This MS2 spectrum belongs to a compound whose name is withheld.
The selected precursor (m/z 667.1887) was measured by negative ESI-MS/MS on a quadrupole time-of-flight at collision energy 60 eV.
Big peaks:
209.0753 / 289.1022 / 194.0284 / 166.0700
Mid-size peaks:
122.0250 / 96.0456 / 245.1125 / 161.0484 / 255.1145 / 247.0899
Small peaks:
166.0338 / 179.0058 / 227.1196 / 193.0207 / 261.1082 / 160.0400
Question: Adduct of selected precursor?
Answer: [2M-H]-
Question: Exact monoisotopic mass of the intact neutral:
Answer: 334.0987
Question: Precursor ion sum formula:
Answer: C32H35N4O8S2-
Question: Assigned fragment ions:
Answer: 245.1125 C14H17N2S-, 209.0753 C10H13N2OS-, 166.0700 C9H12NS-, 166.0338 C8H8NOS-, 122.0250 C6H4NO2-, 96.0456 C5H6NO-
Question: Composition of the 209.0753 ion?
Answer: C10H13N2OS-
Question: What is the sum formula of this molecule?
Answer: C16H18N2O4S
Question: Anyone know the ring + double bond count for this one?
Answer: 9
Question: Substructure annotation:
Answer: carboxylic acid, amide, furan, thiazole
Question: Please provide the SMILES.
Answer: c1(C(=O)NCc2ccc(C(=O)O)o2)sc(C2CCCC2)nc1C
